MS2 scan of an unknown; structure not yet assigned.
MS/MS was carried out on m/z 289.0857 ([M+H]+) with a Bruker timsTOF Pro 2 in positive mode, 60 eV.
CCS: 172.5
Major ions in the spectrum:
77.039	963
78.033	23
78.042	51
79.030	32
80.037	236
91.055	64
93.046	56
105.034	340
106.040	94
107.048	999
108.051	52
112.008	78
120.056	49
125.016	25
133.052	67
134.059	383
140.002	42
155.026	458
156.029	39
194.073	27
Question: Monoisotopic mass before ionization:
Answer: 288.0778
Question: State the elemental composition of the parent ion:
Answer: C14H14ClN4O+
Question: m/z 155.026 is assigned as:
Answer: C8H8ClO+
Question: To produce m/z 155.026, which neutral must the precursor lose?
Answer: C6H6N4
Question: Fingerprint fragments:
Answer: 125.016 = chlorobenzyl, 107.048 = hydroxybenzyl, 91.055 = benzyl/tropylium, 77.039 = phenyl
Question: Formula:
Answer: C14H13ClN4O
Question: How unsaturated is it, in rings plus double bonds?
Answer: 10
Question: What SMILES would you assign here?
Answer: COc1ccc(CNc2cnc3[nH]ncc3c2)cc1Cl
